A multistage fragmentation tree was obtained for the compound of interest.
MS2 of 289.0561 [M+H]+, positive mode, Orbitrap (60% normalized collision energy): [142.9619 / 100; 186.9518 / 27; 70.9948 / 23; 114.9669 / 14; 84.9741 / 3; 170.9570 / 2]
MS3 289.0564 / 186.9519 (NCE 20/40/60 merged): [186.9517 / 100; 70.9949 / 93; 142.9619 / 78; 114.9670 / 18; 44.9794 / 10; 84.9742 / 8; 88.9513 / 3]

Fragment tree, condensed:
C12H17O4S2+, minus C6H14O gives C6H3O3S2+
{"formula": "C12H16O4S2", "class": "Carboxylic acids and derivatives / Dicarboxylic acids and derivatives", "smiles": "CC(C)OC(=O)C(C(=O)OC(C)C)=C1SC=CS1", "name": "malotilate"}
